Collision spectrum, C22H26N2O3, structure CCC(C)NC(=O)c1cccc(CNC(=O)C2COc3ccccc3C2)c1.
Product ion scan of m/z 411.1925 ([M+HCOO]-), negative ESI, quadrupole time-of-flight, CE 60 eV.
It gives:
{"peakList": [[106.043, 21, "C7H6O-"], [119.050, 78, "C8H7O-"], [133.066, 1000, "C9H9O-"], [146.061, 46, "C9H8NO-"], [147.044, 51, "C9H7O2-"]]}
Ion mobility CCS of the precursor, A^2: 202.5
